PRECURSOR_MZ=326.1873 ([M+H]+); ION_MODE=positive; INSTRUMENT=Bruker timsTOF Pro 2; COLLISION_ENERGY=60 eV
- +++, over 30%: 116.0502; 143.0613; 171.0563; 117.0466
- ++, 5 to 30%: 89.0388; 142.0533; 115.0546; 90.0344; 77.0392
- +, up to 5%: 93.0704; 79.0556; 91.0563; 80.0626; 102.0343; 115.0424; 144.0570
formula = C19H23N3O2
groups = amide, benzene ring, pyrazole
smiles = n1cccn1-c1ccc(C(=O)NC2C3CCCOC3C2(C)C)cc1
